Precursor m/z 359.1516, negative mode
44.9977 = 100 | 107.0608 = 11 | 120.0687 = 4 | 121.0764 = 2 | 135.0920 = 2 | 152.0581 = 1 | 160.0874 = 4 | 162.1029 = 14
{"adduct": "[M+HCOO]-", "neutral_mass": "314.1543", "candidate_formulas": "C17H27FS2 (-1.3 ppm), C17H19FN4O (-2.8 ppm), C12H22N6O2S (+2.9 ppm), C11H27ClN4O2S (-3.0 ppm); 18 CHNOPSFCl formulas within 5 ppm", "formula": "C17H19FN4O", "groups": "urea; benzene ring; pyrazole; aryl fluoride", "smiles": "O=C(NCc1ccc(F)cc1)N1CCn2nc(C3CC3)cc2C1", "instrument": "Orbitrap ID-X", "collision_energy": "NCE 60%"}
